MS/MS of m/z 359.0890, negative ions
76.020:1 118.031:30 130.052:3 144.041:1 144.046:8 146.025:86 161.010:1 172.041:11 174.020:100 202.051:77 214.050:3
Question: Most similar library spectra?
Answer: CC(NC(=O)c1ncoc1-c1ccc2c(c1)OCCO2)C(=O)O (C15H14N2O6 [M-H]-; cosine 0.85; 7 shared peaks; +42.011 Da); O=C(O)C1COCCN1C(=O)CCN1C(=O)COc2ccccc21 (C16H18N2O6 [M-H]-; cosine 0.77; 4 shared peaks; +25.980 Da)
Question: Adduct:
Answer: [M-H]-
Question: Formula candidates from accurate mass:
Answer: C17H16N2O7 (+1.5 ppm), C19H10F2N6 (+7.7 ppm), C12H18FN6O2PS (+8.1 ppm); 125 CHNOPSFCl formulas within 10 ppm
Question: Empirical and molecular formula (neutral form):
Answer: C17H16N2O7
Question: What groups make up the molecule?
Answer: carboxylic acid, amide, benzene ring, morpholine
Question: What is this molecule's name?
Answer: 4-[5-(2,3-dihydro-1,4-benzodioxin-6-yl)-1,3-oxazole-4-carbonyl]morpholine-2-carboxylic acid
Question: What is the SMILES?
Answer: C1COC(C(=O)O)CN1C(=O)c1ncoc1-c1ccc2c(c1)OCCO2
Question: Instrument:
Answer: Bruker timsTOF Pro 2
Question: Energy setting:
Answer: 40 eV
Question: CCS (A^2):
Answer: 176.9
